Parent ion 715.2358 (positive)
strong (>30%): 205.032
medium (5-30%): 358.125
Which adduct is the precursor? [2M+H]+
Monoisotopic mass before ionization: 357.1147
Candidate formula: C18H19N3O3S
Q: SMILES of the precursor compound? COc1ccc2sc(C(=O)N3CCCCC3c3ncon3)c(C)c2c1
What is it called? 1-(5-methoxy-3-methyl-1-benzothiophene-2-carbonyl)-2-(1,2,4-oxadiazol-3-yl)piperidine
Which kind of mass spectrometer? Bruker timsTOF Pro 2
Collision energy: 40 eV
CCS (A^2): 247.3
